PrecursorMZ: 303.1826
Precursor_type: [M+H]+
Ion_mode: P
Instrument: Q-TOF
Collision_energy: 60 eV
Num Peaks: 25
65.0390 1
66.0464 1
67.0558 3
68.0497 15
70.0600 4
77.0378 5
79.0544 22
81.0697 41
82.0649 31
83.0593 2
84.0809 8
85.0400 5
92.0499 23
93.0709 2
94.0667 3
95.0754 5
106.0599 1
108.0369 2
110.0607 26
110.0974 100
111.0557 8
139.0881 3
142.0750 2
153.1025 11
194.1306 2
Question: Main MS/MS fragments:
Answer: 153.1025 C8H13N2O+, 110.0974 C7H12N+, 110.0607 C6H8NO+, 92.0499 C6H6N+, 82.0649 C5H8N+, 81.0697 C6H9+, 79.0544 C6H7+, 68.0497 C4H6N+
Question: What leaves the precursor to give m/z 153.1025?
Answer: C8H10N2O
Question: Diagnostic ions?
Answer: 84.0809 = tetrahydropyridinium (piperidine type)
Question: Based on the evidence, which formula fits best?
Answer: C16H22N4O2
Question: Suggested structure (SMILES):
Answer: Cc1cccc(OC2CCN(C(C)c3nnc(C)o3)CC2)n1
